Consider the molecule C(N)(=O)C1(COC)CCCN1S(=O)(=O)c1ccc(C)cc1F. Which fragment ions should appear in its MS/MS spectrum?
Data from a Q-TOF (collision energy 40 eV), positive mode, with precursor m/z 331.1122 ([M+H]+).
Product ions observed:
strong (>30%): 80.050 109.045 112.076 125.040 173.007
medium (5-30%): 81.045 82.065 83.029 84.081 85.065 97.050 98.060 109.076 114.091 137.051 141.103
